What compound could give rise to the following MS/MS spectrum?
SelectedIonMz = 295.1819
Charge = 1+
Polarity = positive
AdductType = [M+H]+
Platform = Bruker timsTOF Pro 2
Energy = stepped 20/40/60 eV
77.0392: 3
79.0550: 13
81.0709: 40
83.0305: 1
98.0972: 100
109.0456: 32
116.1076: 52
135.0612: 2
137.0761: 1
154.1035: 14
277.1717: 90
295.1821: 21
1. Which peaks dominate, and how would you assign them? 277.1717 C16H22FN2O+; 154.1035 C9H13FN+; 116.1076 C6H14NO+; 109.0456 C7H6F+; 98.0972 C6H12N+; 81.0709 C6H9+
2. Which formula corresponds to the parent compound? C16H23FN2O2
3. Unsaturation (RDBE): 6
4. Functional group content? alcohol, urea, benzene ring, aryl fluoride
5. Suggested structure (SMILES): O=C(NCCCc1cccc(F)c1)NCC1CCCC1O
